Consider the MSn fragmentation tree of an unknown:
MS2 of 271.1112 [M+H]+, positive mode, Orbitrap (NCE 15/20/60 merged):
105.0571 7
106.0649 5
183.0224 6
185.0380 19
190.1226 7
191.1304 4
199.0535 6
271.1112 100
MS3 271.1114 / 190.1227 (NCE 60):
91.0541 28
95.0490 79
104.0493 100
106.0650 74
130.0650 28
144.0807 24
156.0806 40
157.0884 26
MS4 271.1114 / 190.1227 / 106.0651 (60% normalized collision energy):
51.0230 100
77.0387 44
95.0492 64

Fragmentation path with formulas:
C12H19N2O3S+, minus H3NO2S gives C12H16NO+, minus C5H8O gives C7H8N+
Neutral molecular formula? C12H18N2O3S. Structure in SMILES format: NS(=O)(=O)c1ccc(N2CCC(CO)CC2)cc1.
